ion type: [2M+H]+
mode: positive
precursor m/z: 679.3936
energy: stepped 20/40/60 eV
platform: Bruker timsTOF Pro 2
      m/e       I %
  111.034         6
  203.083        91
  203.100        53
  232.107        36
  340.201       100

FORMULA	C20H25N3O2
FRAGMENTS	340.201 C20H26N3O2+; 232.107 C12H14N3O2+; 203.083 C11H11N2O2+
SMILES	CC1C(=O)Nc2cc(C(=O)N3CC(C4CC4)C3C3CC3)ccc2N1C
NAME	7-(2,3-dicyclopropylazetidine-1-carbonyl)-3,4-dimethyl-1,2,3,4-tetrahydroquinoxalin-2-one
